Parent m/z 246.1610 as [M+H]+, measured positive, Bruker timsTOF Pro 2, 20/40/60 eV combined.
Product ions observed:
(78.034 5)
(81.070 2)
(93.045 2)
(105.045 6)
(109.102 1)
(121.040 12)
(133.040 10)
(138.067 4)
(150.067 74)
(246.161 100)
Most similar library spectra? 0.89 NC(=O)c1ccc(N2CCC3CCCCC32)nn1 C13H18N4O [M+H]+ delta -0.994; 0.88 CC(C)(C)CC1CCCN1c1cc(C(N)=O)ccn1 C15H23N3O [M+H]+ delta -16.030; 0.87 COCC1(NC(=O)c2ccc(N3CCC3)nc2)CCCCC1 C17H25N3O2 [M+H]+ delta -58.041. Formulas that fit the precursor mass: C11H20FN3O2 (-0.9 ppm), C14H19N3O (+3.7 ppm), C13H24ClNO (-3.7 ppm), C9H19F4N3 (+9.0 ppm); 5 CHNOPSFCl formulas within 10 ppm. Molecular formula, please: C14H19N3O. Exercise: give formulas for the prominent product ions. 150.067 C7H8N3O+, 138.067 C6H8N3O+, 133.040 C7H5N2O+, 121.040 C6H5N2O+, 105.045 C6H5N2+, 78.034 C5H4N+. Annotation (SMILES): NC(=O)c1ccnc(N2CCC3CCCCC32)c1.
